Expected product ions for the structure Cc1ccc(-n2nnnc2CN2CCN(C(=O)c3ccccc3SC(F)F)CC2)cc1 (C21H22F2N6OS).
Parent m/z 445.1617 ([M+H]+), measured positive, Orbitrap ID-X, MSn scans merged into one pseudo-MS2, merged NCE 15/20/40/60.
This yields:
65.038 / 13
68.979 / 3
91.054 / 5
102.071 / 3
108.003 / 10
109.011 / 37
129.082 / 4
135.998 / 7
137.006 / 89
139.001 / 9
145.076 / 5
149.088 / 11
163.067 / 4
166.996 / 7
187.003 / 97
217.080 / 5
237.086 / 7
285.087 / 100
397.149 / 3
425.155 / 10
